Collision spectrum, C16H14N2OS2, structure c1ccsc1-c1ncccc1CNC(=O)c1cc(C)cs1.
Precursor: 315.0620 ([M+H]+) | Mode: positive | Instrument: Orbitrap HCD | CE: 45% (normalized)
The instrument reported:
125.0053; 30 (C6H5OS+)
130.0649; 8
147.0262; 3
162.0370; 2 (C9H8NS+)
173.0295; 8 (C10H7NS+)
174.0372; 100 (C10H8NS+)
